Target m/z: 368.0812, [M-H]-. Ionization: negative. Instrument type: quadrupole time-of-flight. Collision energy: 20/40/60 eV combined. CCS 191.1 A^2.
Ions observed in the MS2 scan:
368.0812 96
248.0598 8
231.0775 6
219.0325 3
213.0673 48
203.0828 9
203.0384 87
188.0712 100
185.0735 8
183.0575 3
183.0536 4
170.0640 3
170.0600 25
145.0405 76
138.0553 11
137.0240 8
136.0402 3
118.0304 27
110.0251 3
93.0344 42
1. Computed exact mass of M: 369.0880
2. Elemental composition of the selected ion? C19H15ClN3O3-
3. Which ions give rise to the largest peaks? 188.0712 C11H10NO2-, 145.0405 C8H5N2O-, 93.0344 C6H5O-
4. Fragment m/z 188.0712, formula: C11H10NO2-
5. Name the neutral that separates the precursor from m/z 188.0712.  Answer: C8H5ClN2O
6. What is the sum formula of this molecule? C19H16ClN3O3
7. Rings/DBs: 13
8. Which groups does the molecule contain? amide, phenol, benzene ring, pyrrolidine, aryl chloride
9. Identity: 2-{2-[3-(3-chlorophenyl)-1,2,4-oxadiazol-5-yl]pyrrolidine-1-carbonyl}phenol
10. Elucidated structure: O=C(c1ccccc1O)N1CCCC1c1nc(-c2cccc(Cl)c2)no1
